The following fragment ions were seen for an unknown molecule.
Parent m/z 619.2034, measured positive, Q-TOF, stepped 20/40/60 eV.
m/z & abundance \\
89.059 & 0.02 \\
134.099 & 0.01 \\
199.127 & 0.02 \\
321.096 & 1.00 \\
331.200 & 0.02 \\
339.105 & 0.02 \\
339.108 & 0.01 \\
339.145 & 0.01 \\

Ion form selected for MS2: [2M+Na]+. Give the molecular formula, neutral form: C15H14N4O3. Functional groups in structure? amide, methoxy, benzene ring, pyrazole. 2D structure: COc1cc(C(=O)Nc2cn(-c3ccccc3)nc2C)on1. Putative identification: 3-methoxy-N-(3-methyl-1-phenyl-1H-pyrazol-4-yl)-1,2-oxazole-5-carboxamide.
